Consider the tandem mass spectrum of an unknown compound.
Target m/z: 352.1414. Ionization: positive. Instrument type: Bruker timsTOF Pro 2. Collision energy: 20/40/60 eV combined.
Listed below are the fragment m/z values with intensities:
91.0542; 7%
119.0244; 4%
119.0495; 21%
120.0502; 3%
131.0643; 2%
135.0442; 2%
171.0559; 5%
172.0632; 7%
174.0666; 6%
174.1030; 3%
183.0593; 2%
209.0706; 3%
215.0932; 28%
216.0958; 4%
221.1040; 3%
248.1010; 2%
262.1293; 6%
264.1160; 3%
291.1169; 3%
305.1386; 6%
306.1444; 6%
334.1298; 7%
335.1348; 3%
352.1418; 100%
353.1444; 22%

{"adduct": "[M+H]+", "neutral_mass": "351.1331", "precursor_ion": "C18H18N5O3+", "fragments": "334.1298 C18H16N5O2+, 305.1386 C18H17N4O+, 215.0932 C11H11N4O+, 119.0495 C8H7O+, 91.0542 C7H7+", "neutral_losses": "H2O (water) to 334.1298", "formula": "C18H17N5O3", "rdbe": "13", "groups": "amide; nitro; benzene ring; pyridine; pyrazole", "smiles": "Cc1cc(C)n(-c2ccc(NC(=O)c3cccc([N+](=O)[O-])c3C)cn2)n1", "name": "N-[6-(3,5-dimethyl-1H-pyrazol-1-yl)pyridin-3-yl]-2-methyl-3-nitrobenzamide"}
